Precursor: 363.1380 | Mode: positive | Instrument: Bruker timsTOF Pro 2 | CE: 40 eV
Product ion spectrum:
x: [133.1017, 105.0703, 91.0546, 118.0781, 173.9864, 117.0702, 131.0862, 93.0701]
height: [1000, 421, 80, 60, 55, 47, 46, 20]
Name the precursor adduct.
[M+H]+
Formula:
C18H22N2O4S
Unsaturation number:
9
Suggested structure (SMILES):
CC(C)c1ccc(CN(C(=O)c2coc(S(N)(=O)=O)c2)C2CC2)cc1
Proper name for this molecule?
N-cyclopropyl-N-{[4-(propan-2-yl)phenyl]methyl}-5-sulfamoylfuran-3-carboxamide
